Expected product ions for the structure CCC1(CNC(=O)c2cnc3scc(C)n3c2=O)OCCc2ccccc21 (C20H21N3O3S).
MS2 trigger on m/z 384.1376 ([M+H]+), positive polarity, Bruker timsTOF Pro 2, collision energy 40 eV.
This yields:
Major, 30-100%: 193.007 [C8H5N2O2S+]
Moderate, 5-30%: 125.017 [C5H5N2S+]	129.070 [C10H9+]	157.102 [C12H13+]
Minor, 0-5%: 142.078 [C11H10+]
